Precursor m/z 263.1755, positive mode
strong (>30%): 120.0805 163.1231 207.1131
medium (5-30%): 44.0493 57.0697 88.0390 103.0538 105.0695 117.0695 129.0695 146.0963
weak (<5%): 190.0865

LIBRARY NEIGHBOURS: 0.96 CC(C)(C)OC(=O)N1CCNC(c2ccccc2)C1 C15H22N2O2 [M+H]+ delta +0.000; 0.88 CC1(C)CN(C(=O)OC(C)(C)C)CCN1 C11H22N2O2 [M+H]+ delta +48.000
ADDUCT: [M+H]+
FORMULA: C15H22N2O2
SMILES: CC(C)(C)OC(=O)N1CCNCC1c1ccccc1
INSTRUMENT: Orbitrap ID-X
COLLISION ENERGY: stepped or merged NCE 15/20/60
